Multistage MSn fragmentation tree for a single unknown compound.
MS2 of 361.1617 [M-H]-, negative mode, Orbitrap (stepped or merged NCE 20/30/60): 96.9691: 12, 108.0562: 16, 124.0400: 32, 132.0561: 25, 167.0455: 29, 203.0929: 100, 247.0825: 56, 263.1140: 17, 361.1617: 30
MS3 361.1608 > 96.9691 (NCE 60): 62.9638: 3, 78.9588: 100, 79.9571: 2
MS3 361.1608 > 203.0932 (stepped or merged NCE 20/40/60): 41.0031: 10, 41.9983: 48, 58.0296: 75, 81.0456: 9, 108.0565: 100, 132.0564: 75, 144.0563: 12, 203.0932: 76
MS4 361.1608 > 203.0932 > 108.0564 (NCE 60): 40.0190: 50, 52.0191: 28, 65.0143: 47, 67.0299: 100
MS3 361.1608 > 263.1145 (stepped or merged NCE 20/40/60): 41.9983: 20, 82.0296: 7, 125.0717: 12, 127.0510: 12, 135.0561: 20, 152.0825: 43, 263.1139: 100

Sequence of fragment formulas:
C16H21N6O4- -(C6H10N2O3)-> C10H11N4O- -(C5H5NO)-> C5H6N3-
C16H21N6O4- -(C4H6N2O)-> C12H15N4O3-
FORMULA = C16H22N6O4
NP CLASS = Amino acids and Peptides > Small peptides > Tripeptides
NAME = protirelin
SMILES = NC(=O)C1CCCN1C(=O)C(Cc1cnc[nH]1)NC(=O)C1CCC(=O)N1
MAIN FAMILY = Hominidae
